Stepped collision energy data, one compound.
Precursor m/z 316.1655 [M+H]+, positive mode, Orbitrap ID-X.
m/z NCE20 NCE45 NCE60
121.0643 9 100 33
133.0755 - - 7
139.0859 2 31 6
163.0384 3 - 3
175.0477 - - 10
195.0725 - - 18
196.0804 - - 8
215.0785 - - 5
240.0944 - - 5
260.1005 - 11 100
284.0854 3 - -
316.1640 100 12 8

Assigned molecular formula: C17H21N3O3. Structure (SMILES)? COc1ccc(CNC(=O)Cn2cnc(C(C)C)cc2=O)cc1.
